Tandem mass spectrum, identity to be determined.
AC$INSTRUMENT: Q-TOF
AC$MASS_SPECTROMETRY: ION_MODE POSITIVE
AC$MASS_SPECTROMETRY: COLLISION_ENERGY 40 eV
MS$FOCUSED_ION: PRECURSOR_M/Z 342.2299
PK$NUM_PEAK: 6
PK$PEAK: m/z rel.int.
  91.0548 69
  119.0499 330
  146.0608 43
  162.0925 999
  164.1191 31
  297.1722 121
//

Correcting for [M+H]+, the parent compound comes out at 342.2299 - 1.0073 = 341.2226 Da.
10 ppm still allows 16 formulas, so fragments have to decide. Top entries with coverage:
C16H28FN5O2 -0.2 ppm, 100%
C17H32N3O2P -1.7 ppm, 97%
C19H27N5O +3.1 ppm, 100%
C16H31N5OS -6.8 ppm, 97%
Coverage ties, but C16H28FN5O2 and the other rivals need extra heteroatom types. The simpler C19H27N5O is right (+3.1 ppm; RDBE 9).
Fragment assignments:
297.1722 C17H21N4O+, loss of dimethylamine or ethylamine (C2H7N)
162.0925 C10H12NO+, loss of C9H16N4
146.0608 C9H8NO+, loss of C10H20N4
119.0499 C8H7O+, loss of C11H21N5
91.0548 C7H7+, loss of C12H21N5O; benzyl/tropylium
Cleaved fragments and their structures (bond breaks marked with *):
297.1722 *Cc1ccccc1C(=O)N1CCC(c2n[nH]c(CC)n2)CC1
162.0925 *C(=O)c1ccccc1CN(C)C
119.0499 *Cc1ccccc1C(*)=O
91.0548 *Cc1ccccc1*
Identity: ({2-[4-(5-ethyl-1H-1,2,4-triazol-3-yl)piperidine-1-carbonyl]phenyl}methyl)dimethylamine, C19H27N5O, structure CCc1nc(C2CCN(C(=O)c3ccccc3CN(C)C)CC2)n[nH]1.
